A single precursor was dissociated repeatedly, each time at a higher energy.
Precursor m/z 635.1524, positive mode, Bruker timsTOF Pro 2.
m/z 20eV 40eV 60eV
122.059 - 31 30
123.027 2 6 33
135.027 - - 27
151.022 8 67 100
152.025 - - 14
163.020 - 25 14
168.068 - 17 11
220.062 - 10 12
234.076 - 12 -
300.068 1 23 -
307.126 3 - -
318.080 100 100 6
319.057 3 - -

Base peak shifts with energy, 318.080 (C16H16NO4S+) first, then 151.022 (C8H7OS+) at the top of the ramp.
{"adduct": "[2M+H]+", "formula": "C16H15NO4S", "smiles": "O=C(O)COc1cccc(NC(=O)C2CC2c2ccsc2)c1"}
